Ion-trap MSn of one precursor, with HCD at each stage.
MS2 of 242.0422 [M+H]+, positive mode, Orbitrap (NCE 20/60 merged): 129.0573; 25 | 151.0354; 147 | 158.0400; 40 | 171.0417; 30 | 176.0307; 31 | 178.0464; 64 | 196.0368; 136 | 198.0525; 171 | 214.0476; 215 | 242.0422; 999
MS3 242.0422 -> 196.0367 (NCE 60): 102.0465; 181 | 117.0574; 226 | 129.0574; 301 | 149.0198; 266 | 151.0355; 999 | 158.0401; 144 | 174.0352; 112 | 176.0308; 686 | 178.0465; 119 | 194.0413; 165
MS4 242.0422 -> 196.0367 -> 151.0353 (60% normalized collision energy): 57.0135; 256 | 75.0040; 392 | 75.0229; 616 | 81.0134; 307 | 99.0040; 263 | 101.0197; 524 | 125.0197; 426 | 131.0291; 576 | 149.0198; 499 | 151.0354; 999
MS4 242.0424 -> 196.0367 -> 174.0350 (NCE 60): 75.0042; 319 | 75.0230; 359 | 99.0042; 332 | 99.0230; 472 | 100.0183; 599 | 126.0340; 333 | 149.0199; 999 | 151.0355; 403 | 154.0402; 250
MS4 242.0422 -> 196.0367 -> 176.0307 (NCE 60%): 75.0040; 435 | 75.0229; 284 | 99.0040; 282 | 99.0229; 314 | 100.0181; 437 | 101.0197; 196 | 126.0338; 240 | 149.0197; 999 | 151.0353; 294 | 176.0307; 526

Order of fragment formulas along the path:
C11H7F3NO2+ -(CH2O2)-> C10H5F3N+ -(CFN)-> C9H5F2+
C11H7F3NO2+ -(CH2O2)-> C10H5F3N+ -(FH)-> C10H4F2N+
Q: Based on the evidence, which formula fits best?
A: C11H6F3NO2
Q: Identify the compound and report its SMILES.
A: O=C(O)c1cncc2c(C(F)(F)F)cccc12
